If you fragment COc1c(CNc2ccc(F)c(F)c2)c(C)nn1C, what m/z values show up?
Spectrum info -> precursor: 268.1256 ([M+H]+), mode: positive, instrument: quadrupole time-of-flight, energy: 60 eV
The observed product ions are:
strong (>30%): 124.064 114.029 98.061 111.056 142.047 109.077 123.056
medium (5-30%): 109.041 95.061 113.020 139.087 96.069 111.092 125.072 112.064 94.066
CCS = 159.7
